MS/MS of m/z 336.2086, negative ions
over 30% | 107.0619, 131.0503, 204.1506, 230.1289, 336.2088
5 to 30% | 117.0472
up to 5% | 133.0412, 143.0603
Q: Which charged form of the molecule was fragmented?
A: [M-H]-
Q: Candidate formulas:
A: C21H27N3O (+1.4 ppm), C17H33ClFNO2 (-7.4 ppm), C10H27N9O4 (-8.1 ppm), C18H31N3OS (-8.6 ppm), C13H28FN5O4 (+9.9 ppm); 18 CHNOPSFCl formulas within 10 ppm
Q: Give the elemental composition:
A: C21H27N3O
Q: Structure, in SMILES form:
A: Cc1ccc(CC(=O)Nc2ccccc2NC2CCN(C)CC2)cc1
Q: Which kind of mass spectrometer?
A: Bruker timsTOF Pro 2
Q: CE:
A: 20/40/60 eV combined
Q: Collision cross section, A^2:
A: 187.4
